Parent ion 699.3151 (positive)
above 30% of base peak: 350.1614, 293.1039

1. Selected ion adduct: [2M+H]+
2. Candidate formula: C19H19N5O2
3. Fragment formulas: 350.1614 C19H20N5O2+, 293.1039 C16H13N4O2+
4. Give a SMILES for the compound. c12ncc(C(=O)Nc3cc(C(=O)NC4CC4)ccc3C)cc1nc(C)[nH]2
5. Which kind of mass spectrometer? Bruker timsTOF Pro 2
6. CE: 40 eV
7. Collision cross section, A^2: 267.7
